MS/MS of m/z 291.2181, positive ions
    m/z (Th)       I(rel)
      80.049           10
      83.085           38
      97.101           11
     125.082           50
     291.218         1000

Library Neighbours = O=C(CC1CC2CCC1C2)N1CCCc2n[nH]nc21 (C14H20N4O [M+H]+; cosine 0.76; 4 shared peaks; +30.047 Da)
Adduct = [M+H]+
Neutral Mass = 290.2107
Candidate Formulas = C16H26N4O (+0.6 ppm), C16H34S2 (+2.2 ppm), C13H27FN4O2 (-3.4 ppm)
Formula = C16H26N4O
Fragments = 125.082 C5H9N4+; 83.085 C6H11+
Groups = amide
Smiles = CCC(C(=O)N1CCn2nncc2C1)C1CCC(C)CC1
Instrument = Orbitrap ID-X
Collision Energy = 20% (normalized)
